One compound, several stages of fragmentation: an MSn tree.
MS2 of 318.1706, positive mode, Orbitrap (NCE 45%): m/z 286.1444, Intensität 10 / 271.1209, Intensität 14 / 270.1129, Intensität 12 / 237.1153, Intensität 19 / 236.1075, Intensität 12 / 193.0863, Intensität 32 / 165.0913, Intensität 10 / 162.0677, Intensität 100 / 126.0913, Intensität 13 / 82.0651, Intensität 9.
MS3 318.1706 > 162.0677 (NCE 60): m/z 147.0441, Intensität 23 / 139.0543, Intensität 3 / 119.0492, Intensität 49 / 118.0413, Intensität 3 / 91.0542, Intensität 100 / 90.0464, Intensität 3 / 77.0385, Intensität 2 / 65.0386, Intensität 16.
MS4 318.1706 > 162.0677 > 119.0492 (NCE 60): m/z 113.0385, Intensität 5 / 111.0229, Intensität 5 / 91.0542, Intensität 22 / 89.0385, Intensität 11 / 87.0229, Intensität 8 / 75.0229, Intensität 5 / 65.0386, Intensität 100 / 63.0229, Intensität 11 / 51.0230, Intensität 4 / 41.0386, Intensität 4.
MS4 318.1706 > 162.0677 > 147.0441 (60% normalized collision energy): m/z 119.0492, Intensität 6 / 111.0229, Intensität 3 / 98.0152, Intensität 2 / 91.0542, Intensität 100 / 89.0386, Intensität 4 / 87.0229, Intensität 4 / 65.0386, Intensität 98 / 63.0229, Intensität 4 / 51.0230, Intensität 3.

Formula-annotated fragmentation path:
C18H24NO4+ -(C8H14NO2)-> C10H10O2+ -(C2H3O)-> C8H7O+
C18H24NO4+ -(C8H14NO2)-> C10H10O2+ -(CH3)-> C9H7O2+
adduct: [M+H]+
formula: C18H23NO4
class: Organoheterocyclic compounds > Quinolines and derivatives > Benzoquinolines
name: Galanthine
smiles: c1(OC)cc2c(cc1OC)CN1CCC3=CC(OC)C(O)C2C31
reported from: Zephyranthes citrina, Zephyranthes carinata, Lycoris incarnata, Hippeastrum puniceum and 1 more
